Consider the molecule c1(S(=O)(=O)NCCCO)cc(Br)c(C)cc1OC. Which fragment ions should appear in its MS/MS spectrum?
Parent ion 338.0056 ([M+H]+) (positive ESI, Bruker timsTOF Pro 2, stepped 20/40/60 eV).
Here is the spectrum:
77.0386 ... 22
89.0388 ... 58
90.0468 ... 100
91.0545 ... 74
92.0620 ... 70
108.0576 ... 30
120.0580 ... 26
138.0236 ... 19
168.9656 ... 86
262.9379 ... 80
291.9655 ... 22
319.9963 ... 23
